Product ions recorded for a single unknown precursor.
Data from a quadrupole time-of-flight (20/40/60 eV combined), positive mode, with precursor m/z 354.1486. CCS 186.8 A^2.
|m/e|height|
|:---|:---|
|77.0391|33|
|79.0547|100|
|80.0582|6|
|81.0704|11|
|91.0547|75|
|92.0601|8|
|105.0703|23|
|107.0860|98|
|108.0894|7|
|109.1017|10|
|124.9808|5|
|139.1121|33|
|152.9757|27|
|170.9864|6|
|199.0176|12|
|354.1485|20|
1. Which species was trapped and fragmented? [M+H]+
2. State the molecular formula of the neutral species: C16H23N3O4S
3. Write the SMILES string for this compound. O(CC)C(=O)Nc1scnc1C(=O)NC1C(C)C(OC)C12CCC2
4. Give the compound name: ethyl N-[4-({3-methoxy-2-methylspiro[3.3]heptan-1-yl}carbamoyl)-1,3-thiazol-5-yl]carbamate
